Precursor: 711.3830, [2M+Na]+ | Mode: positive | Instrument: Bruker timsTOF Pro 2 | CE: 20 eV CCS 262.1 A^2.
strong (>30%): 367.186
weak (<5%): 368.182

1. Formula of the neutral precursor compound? C17H24N6O2
2. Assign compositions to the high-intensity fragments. 367.186 C17H24N6NaO2+
